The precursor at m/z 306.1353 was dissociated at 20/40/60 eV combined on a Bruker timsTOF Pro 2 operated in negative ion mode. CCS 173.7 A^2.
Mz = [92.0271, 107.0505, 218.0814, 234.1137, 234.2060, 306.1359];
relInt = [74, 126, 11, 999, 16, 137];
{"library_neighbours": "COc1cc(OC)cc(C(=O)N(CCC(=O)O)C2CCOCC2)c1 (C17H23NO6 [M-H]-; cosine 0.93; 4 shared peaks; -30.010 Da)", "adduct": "[M-H]-", "candidate_formulas": "C16H21NO5 (+2.0 ppm), C17H17N5O (-2.4 ppm), C14H23F2NO2S (+2.7 ppm); 24 CHNOPSFCl formulas within 10 ppm", "formula": "C16H21NO5", "groups": "carboxylic acid, amide, methoxy, benzene ring", "smiles": "C1CC(N(CCC(=O)O)C(=O)c2cccc(OC)c2)CCO1"}
